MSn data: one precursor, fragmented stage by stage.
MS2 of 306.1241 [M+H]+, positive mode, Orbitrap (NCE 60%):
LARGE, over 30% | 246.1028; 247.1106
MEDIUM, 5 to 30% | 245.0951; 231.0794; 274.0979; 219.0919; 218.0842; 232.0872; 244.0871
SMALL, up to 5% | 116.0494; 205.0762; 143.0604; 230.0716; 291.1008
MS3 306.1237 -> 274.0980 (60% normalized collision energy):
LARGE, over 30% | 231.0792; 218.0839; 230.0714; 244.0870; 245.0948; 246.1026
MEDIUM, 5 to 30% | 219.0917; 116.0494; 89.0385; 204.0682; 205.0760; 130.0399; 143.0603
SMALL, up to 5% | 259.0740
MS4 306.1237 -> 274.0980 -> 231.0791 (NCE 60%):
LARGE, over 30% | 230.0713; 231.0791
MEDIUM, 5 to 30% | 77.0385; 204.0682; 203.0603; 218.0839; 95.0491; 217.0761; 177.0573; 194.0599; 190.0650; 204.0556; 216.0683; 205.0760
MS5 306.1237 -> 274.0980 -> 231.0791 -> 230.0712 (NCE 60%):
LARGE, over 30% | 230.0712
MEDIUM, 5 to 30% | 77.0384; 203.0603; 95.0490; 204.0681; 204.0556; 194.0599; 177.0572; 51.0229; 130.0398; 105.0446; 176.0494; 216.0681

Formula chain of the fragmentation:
C18H16N3O2+ -(CH4O)-> C17H12N3O+ -(C2H3O)-> C15H9N3+ -(H)-> C15H8N3+
Formula	C18H15N3O2
Smiles	COC(=O)c1c(-c2ccccc2)nc2n(C)c3ccccc3n12
